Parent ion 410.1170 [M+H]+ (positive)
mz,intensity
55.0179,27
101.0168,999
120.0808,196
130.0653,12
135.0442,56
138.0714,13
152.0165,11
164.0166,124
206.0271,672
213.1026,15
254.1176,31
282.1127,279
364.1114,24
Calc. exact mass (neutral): 409.1096
Which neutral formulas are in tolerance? C21H19N3O4S (+0.2 ppm), C11H17F2N9O4S (+1.2 ppm), C17H23F3NO3PS (+2.2 ppm); 97 CHNOPSFCl formulas within 5 ppm
What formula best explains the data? C21H19N3O4S
Major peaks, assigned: 282.1127 C17H16NO3+, 254.1176 C16H16NO2+, 135.0442 C8H7O2+, 120.0808 C8H10N+, 101.0168 C3H5N2S+
Which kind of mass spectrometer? Orbitrap ID-X
Collision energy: NCE 30
